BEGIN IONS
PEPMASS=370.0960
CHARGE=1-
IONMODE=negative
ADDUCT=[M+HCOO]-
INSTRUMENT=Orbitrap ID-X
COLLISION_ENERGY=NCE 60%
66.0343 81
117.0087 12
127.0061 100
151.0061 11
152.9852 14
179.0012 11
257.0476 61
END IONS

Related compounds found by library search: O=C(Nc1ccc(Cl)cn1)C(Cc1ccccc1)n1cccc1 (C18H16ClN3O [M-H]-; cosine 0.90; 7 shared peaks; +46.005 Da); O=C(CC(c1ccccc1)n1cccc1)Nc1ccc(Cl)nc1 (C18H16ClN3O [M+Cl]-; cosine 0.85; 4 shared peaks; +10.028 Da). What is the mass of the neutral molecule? 325.0982. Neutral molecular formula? C18H16ClN3O. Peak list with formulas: 257.0476 C14H10ClN2O-, 179.0012 C8H4ClN2O-, 66.0343 C4H4N-. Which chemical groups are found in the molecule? amide, benzene ring, pyridine, aryl chloride. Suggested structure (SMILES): O=C(Nc1ccc(Cl)nc1)C(Cc1ccccc1)n1cccc1.
